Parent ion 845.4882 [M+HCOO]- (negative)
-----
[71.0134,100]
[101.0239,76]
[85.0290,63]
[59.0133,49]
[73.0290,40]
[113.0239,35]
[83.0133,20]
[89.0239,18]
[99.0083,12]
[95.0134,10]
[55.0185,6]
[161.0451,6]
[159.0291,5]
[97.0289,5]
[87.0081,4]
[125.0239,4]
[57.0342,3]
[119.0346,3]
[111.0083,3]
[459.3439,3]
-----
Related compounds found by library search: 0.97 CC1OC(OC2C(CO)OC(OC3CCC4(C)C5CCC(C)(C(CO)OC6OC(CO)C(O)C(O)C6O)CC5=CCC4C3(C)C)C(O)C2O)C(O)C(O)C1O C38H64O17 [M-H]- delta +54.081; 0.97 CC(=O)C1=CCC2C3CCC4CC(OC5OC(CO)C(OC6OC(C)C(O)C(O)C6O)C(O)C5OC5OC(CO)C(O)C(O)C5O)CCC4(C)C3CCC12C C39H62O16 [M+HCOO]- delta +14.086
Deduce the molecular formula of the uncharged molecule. C42H72O14
Anyone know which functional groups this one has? alcohol, glycoside, steroid-type tetracycle
Annotated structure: C1(C)(C)C2=CCC3C(C)(C(O)CC4(C)C(C(C)CCC(O)C(C)(C)O)CCC34C)C2CCC1OC1OC(COC2OC(CO)C(O)C(O)C2O)C(O)C(O)C1O
Name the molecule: Mogroside II-A2
MS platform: Orbitrap ID-X
Energy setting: NCE 60%
